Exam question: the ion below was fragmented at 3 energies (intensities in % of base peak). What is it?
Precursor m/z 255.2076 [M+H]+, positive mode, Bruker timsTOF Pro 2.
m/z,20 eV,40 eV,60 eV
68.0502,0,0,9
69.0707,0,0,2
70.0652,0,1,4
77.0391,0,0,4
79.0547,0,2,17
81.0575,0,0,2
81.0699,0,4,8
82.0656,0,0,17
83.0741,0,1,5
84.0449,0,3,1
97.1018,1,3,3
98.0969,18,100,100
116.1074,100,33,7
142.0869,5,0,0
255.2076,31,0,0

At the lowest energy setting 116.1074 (C6H14NO+) is the base peak; at the highest, 98.0969 (C6H12N+) is.
What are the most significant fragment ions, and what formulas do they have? 116.1074 C6H14NO+; 98.0969 C6H12N+; 82.0656 C5H8N+; 79.0547 C6H7+. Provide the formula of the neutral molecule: C14H26N2O2. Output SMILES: CC1CN(C(=O)NCC2(C)CCCC2)CC(C)O1.
